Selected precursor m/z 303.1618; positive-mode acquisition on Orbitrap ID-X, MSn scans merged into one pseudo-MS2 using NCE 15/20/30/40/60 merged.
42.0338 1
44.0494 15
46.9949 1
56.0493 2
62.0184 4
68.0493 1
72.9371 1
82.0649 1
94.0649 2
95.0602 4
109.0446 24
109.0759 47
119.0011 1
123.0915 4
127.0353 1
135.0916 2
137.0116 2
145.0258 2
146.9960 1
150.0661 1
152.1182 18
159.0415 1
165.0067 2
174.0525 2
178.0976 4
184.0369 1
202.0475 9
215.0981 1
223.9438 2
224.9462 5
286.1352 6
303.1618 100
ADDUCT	[M+H]+
CANDIDATE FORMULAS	C16H19FN4O (+0.8 ppm), C15H26O4S (-2.2 ppm), C8H23FN6O3S (+2.9 ppm), C14H24FN2O2P (-4.7 ppm); 10 CHNOPSFCl formulas within 5 ppm
FORMULA	C16H19FN4O
GROUPS	urea, benzene ring, pyrazole, aryl fluoride
SMILES	Cn1ncc2c1CCCN(C(=O)NCc1ccc(F)cc1)C2
